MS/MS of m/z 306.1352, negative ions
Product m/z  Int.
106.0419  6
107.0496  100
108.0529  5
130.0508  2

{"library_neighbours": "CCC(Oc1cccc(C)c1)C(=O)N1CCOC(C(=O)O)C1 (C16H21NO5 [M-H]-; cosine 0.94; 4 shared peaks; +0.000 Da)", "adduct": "[M-H]-", "candidate_formulas": "C9H21N7O3S (-0.6 ppm), C16H21NO5 (+1.6 ppm), C17H17N5O (-2.7 ppm), C11H22ClF4N3 (-4.4 ppm); 24 CHNOPSFCl formulas within 10 ppm", "formula": "C16H21NO5", "fragments": "107.0496 C7H7O-, 106.0419 C7H6O-", "smiles": "Cc1ccccc1OCCCC(=O)N1CCOCC1C(=O)O", "name": "4-[4-(2-methylphenoxy)butanoyl]morpholine-3-carboxylic acid", "instrument": "Bruker timsTOF Pro 2", "collision_energy": "60 eV", "ccs": "178.3"}
